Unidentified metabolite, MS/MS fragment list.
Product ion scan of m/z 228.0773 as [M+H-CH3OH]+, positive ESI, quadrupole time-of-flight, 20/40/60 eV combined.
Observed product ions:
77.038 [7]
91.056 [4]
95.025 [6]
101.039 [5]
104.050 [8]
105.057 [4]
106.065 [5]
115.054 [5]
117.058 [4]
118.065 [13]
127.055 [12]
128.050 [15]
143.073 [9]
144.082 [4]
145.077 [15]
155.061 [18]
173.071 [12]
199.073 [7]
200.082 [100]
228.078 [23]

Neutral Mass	259.0957
Precursor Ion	C12H10N3O2+
Fragments	200.082 C11H10N3O+, 199.073 C11H9N3O+, 128.050 C9H6N+, 118.065 C8H8N+, 104.050 C7H6N+
Neutral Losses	CO (carbon monoxide) to 200.082
Diagnostic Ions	77.038 = phenyl
Formula	C13H13N3O3
Rdbe	9
Groups	ester; amide; methoxy; benzene ring; pyrazole
Name	methyl 2-[3-(1H-pyrazole-3-amido)phenyl]acetate
Smiles	C(=O)(Cc1cccc(NC(=O)c2cc[nH]n2)c1)OC
